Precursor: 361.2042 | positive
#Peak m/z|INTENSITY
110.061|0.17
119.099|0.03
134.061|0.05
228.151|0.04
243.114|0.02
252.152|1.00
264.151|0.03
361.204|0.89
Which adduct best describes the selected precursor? [M+H]+
Mass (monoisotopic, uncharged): 360.1962
Possible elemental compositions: C19H25FN4O2 (+2.1 ppm), C16H29ClF4N2 (+3.8 ppm), C20H34Cl2O (-4.9 ppm), C15H31ClF2N2O3 (-6.1 ppm); 51 CHNOPSFCl formulas within 10 ppm
What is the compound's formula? C19H25FN4O2
Deduced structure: Cc1ccc(CC(=O)NCC2CC(F)CN2Cc2c(C)noc2C)cn1
MS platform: Bruker timsTOF Pro 2
Collision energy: 20 eV
CCS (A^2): 176.8
